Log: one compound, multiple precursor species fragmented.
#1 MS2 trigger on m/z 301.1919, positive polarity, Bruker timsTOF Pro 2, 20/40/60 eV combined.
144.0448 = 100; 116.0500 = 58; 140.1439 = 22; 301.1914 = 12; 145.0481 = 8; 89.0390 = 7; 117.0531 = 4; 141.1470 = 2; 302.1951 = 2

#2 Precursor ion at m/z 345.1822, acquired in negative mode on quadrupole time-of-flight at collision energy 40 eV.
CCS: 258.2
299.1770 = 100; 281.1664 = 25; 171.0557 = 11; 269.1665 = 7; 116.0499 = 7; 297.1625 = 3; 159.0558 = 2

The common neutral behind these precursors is 300.1846 from 301.1919 as [M+H]+, 300.1840 from 345.1822 as [M+HCOO]-.
Formula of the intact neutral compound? C18H24N2O2. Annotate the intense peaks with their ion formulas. from the [M+H]+ precursor, 144.0448 C9H6NO+; 140.1439 C9H18N+; 116.0500 C8H6N+. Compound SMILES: O=C(NCC1(CCO)CCCCC1)c1ccc2cc[nH]c2c1.
